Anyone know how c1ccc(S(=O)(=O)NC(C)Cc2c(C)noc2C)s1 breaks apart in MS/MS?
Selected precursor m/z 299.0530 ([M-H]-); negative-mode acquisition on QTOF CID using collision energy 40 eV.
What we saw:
|| mass || norm. int. || Ion ||
|| 69.0349 || 7 ||  ||
|| 77.9662 || 29 || NO2S- ||
|| 82.9967 || 100 || C4H3S- ||
|| 83.0505 || 2 ||  ||
|| 92.0508 || 4 || C6H6N- ||
|| 97.0116 || 6 ||  ||
|| 110.0612 || 18 || C6H8NO- ||
|| 146.9580 || 50 || C4H3O2S2- ||
|| 161.9688 || 65 || C4H4NO2S2- ||
|| 187.9840 || 41 || C6H6NO2S2- ||
Collision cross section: 162.8
